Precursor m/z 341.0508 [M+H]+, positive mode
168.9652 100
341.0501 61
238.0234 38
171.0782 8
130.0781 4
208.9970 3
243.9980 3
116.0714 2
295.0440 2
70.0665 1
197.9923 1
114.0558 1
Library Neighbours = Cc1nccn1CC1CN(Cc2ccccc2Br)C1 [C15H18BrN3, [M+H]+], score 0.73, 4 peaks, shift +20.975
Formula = C14H17BrN2O3
Smiles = O=C(O)CNC(=O)CN(Cc1cccc(Br)c1)C1CC1
Name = 2-(2-{[(3-bromophenyl)methyl](cyclopropyl)amino}acetamido)acetic acid
Instrument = Bruker timsTOF Pro 2
Collision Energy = 20 eV
